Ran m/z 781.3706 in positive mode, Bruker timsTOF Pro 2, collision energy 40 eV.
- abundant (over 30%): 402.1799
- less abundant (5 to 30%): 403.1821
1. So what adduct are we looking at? [2M+Na]+
2. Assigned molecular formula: C22H25N3O3
